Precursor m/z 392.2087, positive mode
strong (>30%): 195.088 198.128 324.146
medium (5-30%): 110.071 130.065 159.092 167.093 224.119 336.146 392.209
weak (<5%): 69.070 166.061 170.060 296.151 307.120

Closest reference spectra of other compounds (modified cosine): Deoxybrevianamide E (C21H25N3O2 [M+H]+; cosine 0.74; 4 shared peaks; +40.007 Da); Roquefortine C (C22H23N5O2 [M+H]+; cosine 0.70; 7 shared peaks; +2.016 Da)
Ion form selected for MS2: [M+H]+
Molecular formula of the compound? C22H25N5O2
Fragment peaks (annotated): 324.146 C17H18N5O2+, 224.119 C14H14N3+, 198.128 C14H16N+, 195.088 C8H11N4O2+, 130.065 C9H8N+
Identify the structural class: Pyrroloindoles
What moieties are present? lactam, aniline nitrogen, benzene ring, piperazine, pyrrolidine, imidazole
Structure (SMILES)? C=CC(C)(C)C12CC3C(=O)NC(Cc4cnc[nH]4)C(=O)N3C1Nc1ccccc12
Compound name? 3,12-Dihydroroquefortine
Which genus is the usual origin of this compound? Penicillium
Instrument: Orbitrap ID-X
CE: NCE 30%
